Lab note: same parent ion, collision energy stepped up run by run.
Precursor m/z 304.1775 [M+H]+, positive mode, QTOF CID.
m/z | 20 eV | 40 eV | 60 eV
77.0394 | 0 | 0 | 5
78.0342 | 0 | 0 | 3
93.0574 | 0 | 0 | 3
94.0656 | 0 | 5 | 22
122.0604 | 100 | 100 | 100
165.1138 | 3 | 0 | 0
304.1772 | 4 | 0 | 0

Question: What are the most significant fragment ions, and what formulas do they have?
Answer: 122.0604 C7H8NO+, 94.0656 C6H8N+
Question: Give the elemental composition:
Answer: C15H21N5O2
Question: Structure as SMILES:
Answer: Cc1ccc(C(=O)N2CCCC(O)(Cn3ccnn3)C2)n1C
